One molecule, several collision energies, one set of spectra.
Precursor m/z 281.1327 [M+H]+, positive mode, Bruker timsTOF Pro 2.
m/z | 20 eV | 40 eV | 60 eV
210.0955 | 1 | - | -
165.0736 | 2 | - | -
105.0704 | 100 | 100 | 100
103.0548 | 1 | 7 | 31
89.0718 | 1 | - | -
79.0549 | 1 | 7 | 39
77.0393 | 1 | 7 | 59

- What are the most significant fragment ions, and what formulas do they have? 105.0704 C8H9+; 103.0548 C8H7+; 79.0549 C6H7+; 77.0393 C6H5+
- MolecularFormula: C14H20N2O2S
- Which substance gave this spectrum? 3-ethyl-1-(2-{[(2-methylphenyl)methyl]sulfanyl}propanoyl)urea
- Proposed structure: CCNC(=O)NC(=O)C(C)SCc1ccccc1C
